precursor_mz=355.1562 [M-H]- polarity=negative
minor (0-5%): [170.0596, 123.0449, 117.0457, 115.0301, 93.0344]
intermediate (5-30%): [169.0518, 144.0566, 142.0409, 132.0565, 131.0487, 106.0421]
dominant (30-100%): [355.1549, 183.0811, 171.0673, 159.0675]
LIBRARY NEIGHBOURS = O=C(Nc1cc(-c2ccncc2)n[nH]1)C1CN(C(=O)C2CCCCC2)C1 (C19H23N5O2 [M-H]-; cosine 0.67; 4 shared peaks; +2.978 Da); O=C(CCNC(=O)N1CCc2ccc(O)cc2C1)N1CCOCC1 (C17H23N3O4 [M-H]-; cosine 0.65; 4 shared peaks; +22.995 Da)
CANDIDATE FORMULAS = C22H20N4O (-0.7 ppm), C12H26FN4O5P (+2.8 ppm), C9H25ClN10OS (+3.6 ppm), C13H28N2O7S (+4.9 ppm); 31 CHNOPSFCl formulas within 5 ppm
FORMULA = C22H20N4O
CLASS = Diphenylethers
SMILES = Nc1ccc2ncnc(NCCc3ccc(Oc4ccccc4)cc3)c2c1
INSTRUMENT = Orbitrap ID-X, MSn scans merged into one pseudo-MS2
COLLISION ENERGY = NCE 20/30/40/60 merged
